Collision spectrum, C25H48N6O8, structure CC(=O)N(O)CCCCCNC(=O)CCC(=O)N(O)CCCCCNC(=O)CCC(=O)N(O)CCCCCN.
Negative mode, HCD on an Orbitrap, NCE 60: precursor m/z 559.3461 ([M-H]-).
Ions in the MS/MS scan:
over 30%: m/z 98.0242 [C4H4NO2-], 59.0133 [C2H3O2-]
5 to 30%: m/z 181.0975 [C9H13N2O2-], 153.1026 [C8H13N2O-]
up to 5%: m/z 82.0293 [C4H4NO-], 136.0766 [C8H10NO-], 163.0869
